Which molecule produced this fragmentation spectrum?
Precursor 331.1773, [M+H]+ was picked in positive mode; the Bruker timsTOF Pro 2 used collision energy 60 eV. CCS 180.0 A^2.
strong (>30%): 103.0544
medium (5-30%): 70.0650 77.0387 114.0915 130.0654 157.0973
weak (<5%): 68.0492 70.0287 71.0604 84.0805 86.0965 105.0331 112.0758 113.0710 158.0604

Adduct [M+H]+ -> M = 331.1773 - 1.0073 = 330.1700 Da
Only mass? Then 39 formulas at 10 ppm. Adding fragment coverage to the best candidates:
C10H22N10OS +0.4 ppm, 99%
C17H22N4O3 +2.5 ppm, 100%
C11H23N8O2P +5.6 ppm, 99%
Result: C17H22N4O3 (+2.5 ppm, RDBE 9). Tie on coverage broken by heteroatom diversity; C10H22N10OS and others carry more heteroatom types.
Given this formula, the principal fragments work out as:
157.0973 C7H13N2O2+, loss of C10H10N2O
130.0654 C9H8N+, loss of C8H15N3O3
114.0915 C6H12NO+, loss of C11H11N3O2
77.0387 C6H5+, loss of C11H18N4O3; phenyl
70.0650 C4H8N+, loss of C13H15N3O3
What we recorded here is 1-[2-(morpholin-4-yl)ethyl]-3-[(2-phenyl-1,3-oxazol-4-yl)methyl]urea, with formula C17H22N4O3 and SMILES O=C(NCCN1CCOCC1)NCc1coc(-c2ccccc2)n1.
